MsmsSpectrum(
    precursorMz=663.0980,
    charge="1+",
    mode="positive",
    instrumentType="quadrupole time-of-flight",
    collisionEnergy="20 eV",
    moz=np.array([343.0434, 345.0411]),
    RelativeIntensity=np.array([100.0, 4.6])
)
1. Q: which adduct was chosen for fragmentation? [2M+Na]+
2. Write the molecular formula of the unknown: C13H12ClF3N2O2
